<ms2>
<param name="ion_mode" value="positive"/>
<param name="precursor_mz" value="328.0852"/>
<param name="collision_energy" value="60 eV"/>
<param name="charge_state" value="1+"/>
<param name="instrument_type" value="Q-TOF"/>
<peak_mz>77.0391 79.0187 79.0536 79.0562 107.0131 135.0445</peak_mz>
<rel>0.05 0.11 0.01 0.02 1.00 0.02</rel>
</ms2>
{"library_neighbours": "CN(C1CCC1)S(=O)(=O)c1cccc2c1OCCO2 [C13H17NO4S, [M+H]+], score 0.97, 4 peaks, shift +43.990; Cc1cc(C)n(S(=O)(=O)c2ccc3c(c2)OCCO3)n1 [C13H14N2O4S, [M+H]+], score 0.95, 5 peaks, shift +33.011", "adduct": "[M+H]+", "neutral_mass": "327.0777", "formula": "C14H17NO6S", "smiles": "O=C(O)CN(C1CCC1)S(=O)(=O)c1cccc2c1OCCO2"}
